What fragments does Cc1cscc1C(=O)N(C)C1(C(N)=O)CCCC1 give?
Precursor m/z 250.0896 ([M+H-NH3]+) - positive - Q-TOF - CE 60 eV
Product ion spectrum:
"m/z","intensity [%]"
"125.0062","100"
"97.0107","87"
"68.9796","7"
Collision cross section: 152.3
